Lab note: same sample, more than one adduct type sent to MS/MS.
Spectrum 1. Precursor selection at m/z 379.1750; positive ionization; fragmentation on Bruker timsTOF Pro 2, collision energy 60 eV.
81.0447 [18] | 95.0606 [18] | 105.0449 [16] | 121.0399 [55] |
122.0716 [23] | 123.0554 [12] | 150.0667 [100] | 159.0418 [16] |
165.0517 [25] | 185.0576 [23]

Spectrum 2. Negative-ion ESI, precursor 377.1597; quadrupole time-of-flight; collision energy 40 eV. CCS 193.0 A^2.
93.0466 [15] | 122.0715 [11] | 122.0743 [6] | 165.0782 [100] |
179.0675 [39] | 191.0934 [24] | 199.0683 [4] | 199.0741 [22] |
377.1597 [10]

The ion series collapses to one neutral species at 378.1677 from 379.1750 as [M+H]+, 378.1670 from 377.1597 as [M-H]-.
Formula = C19H21F3N4O
Fragments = from the [M+H]+ precursor, 185.0576 C10H8F3+; 150.0667 C7H8N3O+; 122.0716 C6H8N3+; 121.0399 C6H5N2O+; 95.0606 C5H7N2+
Smiles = CC1(c2ccc(C(F)(F)F)cc2)CCCN1C(=O)c1[nH]nc2c1CNCC2
